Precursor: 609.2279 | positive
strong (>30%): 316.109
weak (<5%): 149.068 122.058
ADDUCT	[2M+Na]+
FORMULA	C14H19N3O2S
PRECURSOR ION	C28H38N6NaO4S2+
SMILES	CC(=O)NC(C)(C)c1noc(-c2sccc2C(C)C)n1
NAME	N-(2-{5-[3-(propan-2-yl)thiophen-2-yl]-1,2,4-oxadiazol-3-yl}propan-2-yl)acetamide
INSTRUMENT	Bruker timsTOF Pro 2
COLLISION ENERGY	60 eV
CCS	239.4
